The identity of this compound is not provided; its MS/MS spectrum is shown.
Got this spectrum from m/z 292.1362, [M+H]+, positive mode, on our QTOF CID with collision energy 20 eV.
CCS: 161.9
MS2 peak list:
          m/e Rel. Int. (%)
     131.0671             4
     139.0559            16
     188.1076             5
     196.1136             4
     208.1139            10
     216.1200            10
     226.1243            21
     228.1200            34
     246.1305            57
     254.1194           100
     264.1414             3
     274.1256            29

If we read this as [M+H]+, the neutral should be 292.1362 - 1.0073 = 291.1289 Da.
Candidate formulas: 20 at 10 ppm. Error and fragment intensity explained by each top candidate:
C13H19F2NO4 +2.4 ppm, 61%
C9H18FN7OS +4.0 ppm, 52%
C16H18FNO3 +6.4 ppm, 54%
C13H20ClF2N3 -8.4 ppm, 50%
No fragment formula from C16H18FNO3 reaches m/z 131.0671, yet C13H19F2NO4 explains it as C7H9F2+.
Top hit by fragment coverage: C13H19F2NO4 [+2.4 ppm, RDBE 4]
The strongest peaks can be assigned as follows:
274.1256 C13H18F2NO3+, loss of water (H2O)
246.1305 C12H18F2NO2+, loss of formic acid (or H2O + CO) (CH2O2)
228.1200 C12H16F2NO+, loss of CH4O3
226.1243 C12H17FNO2+, loss of CH3FO2
216.1200 C11H16F2NO+, loss of C2H4O3
208.1139 C9H16F2NO2+, loss of C4H4O2
139.0559 C8H8FO+, loss of C5H12FNO3
Rough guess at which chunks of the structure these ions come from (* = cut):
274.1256 *C1(C(F)(F)C(=O)NC2(C)CCOC2=O)CCCCC1
246.1305 *CCC(*)(C)NC(=O)C(F)(F)C1(O)CCCCC1
Identified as CC1(NC(=O)C(F)(F)C2(O)CCCCC2)CCOC1=O (molecular formula C13H19F2NO4).
